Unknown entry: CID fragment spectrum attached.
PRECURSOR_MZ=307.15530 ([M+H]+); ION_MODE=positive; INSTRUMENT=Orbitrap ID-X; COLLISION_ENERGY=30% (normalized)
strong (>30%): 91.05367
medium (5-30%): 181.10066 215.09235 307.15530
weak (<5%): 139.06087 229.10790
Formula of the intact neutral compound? C18H18N4O
Can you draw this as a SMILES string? Nc1cc(=O)nc(N(Cc2ccccc2)Cc2ccccc2)[nH]1
